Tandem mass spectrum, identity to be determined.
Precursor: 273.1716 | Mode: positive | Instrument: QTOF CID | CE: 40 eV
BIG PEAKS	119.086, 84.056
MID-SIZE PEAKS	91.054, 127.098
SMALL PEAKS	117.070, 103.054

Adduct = [M+H]+
Formula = C15H20N4O
Smiles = Cc1ccc(C)c(CC(=O)N(C)Cc2ncnn2C)c1
